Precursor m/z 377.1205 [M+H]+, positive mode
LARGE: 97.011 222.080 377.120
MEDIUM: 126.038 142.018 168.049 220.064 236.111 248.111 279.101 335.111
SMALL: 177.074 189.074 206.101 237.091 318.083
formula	C18H21ClN4OS
groups	amide, piperidine, thiophene, pyrimidine, aryl chloride
smiles	CC(=O)N(Cc1ccsc1)C1CC12CCN(c1ncc(Cl)cn1)CC2
instrument	Bruker timsTOF Pro 2
collision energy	20 eV
ccs	186.6
